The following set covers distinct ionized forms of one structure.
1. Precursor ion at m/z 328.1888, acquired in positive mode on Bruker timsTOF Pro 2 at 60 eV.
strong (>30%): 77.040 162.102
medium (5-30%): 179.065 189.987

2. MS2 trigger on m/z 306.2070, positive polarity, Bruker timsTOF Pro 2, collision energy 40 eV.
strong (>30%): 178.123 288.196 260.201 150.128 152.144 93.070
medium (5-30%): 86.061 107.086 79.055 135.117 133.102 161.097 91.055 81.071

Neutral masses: 305.1996 from 328.1888 as [M+Na]+, 305.1997 from 306.2070 as [M+H]+.
What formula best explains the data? C18H27NO3
Top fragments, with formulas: from the [M+Na]+ precursor, 77.040 C6H5+
Structure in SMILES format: O=C(O)CC1(CC(=O)N2CCCC3(CC=CCC3)C2)CCC1
